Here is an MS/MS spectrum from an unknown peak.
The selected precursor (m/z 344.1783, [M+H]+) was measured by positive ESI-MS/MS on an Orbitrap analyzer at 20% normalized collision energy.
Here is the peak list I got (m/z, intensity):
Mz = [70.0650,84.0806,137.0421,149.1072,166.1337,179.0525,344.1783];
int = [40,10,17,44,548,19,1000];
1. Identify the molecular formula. C19H25N3OS
2. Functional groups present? amide, thioether, benzene ring, piperidine, pyrazole
3. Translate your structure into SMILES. c1cc(SC)ccc1CCC(=O)N1CCCC(c2cnn(C)c2)C1
